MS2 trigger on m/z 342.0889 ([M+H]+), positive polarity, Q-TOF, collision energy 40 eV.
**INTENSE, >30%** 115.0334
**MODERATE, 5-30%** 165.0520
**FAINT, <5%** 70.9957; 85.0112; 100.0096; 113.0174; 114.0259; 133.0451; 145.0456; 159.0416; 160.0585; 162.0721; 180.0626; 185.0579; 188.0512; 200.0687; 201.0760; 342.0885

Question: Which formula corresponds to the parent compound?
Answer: C15H14F3N3OS
Question: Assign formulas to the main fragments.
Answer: 185.0579 C10H8F3+
Question: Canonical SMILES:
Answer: CCc1nnsc1C(=O)NC1CC1c1ccccc1C(F)(F)F
